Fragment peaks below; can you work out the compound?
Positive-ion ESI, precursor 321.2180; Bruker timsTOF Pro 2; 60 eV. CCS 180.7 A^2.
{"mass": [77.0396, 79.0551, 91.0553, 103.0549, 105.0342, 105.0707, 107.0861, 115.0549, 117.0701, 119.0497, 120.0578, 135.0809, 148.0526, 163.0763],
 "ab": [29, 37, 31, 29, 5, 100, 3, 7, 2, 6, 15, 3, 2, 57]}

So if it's [M+H]+, the molecule itself is 321.2180 - 1.0073 = 320.2107 Da.
Mass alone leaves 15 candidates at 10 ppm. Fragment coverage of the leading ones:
C18H28N2O3 +2.3 ppm, 82%
C16H25FN6 -5.5 ppm, 55%
C12H29N6O2P +5.5 ppm, 36%
Evidence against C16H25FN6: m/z 163.0763 is matched only by C10H11O2+ from C18H28N2O3.
Preferred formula C18H28N2O3 -- +2.3 ppm, RDBE 6, strongest fragment support.
MS2 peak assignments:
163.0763 C10H11O2+, loss of C8H18N2O
105.0707 C8H9+, loss of C10H20N2O3
91.0553 C7H7+, loss of C11H22N2O3
79.0551 C6H7+, loss of C12H22N2O3
77.0396 C6H5+, loss of C12H24N2O3; phenyl
Putative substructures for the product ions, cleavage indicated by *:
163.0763 *C(=O)c1cc(C)c(OC)c(C)c1
105.0707 *c1cc(C)c(*)c(C)c1
Our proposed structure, COc1c(C)cc(C(=O)N2CCCN(C(C)CO)CC2)cc1C, matches the formula C18H28N2O3.
